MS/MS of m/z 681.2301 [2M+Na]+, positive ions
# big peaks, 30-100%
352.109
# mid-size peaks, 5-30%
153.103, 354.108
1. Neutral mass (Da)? 329.1198
2. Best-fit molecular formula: C17H19N3O2S
3. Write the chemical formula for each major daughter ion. 352.109 C17H19N3NaO2S+
4. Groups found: tertiary amine; nitrile; sulfonamide; benzene ring
5. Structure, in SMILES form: CC(c1cccc(S(N)(=O)=O)c1)N(C)Cc1ccccc1C#N
6. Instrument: Bruker timsTOF Pro 2
7. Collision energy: 40 eV
8. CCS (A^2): 255.4
